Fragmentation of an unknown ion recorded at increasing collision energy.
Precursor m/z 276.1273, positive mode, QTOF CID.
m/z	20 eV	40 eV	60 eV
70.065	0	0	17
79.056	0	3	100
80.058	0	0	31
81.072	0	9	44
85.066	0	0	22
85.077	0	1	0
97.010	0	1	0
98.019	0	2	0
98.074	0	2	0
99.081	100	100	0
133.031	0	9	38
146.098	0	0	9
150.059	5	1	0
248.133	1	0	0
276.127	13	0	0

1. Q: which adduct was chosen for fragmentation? [M+H]+
2. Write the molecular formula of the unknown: C12H21NO4S
3. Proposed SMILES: CC1CC(C)C(C(=O)NC2(C)CCS(=O)(=O)C2)O1
